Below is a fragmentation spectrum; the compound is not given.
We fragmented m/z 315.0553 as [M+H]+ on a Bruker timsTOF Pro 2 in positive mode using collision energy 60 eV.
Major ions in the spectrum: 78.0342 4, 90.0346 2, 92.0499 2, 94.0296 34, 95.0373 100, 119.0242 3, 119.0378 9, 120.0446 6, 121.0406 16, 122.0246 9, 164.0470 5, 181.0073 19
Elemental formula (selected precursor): C14H11N4O3S+. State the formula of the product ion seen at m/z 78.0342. C5H4N+. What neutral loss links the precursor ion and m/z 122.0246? C8H7N3OS. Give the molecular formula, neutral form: C14H10N4O3S. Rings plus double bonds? 12. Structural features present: amide, phenol, pyridine, furan. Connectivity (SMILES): O=C(Nc1nnc(C=Cc2ccco2)s1)c1cncc(O)c1.
